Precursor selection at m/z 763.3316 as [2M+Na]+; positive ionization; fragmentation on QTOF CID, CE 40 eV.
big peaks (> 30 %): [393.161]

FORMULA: C18H24F2N2O4
